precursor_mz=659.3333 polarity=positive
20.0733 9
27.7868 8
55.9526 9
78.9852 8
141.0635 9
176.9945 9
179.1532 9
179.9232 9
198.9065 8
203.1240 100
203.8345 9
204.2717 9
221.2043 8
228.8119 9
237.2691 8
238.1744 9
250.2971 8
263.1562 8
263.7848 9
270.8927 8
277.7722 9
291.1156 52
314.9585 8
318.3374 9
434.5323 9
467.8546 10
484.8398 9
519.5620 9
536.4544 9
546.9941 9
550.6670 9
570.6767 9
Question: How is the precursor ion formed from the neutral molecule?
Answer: [2M+Na]+
Question: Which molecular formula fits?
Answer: C13H26N4O3S
Question: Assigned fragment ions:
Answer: 78.9852 CH3O2S+
Question: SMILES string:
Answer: CNC(=O)N1CCN(S(=O)(=O)N(C)C2CCCCC2)CC1
Question: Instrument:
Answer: Bruker timsTOF Pro 2
Question: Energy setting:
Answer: 20/40/60 eV combined
Question: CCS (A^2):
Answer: 235.3
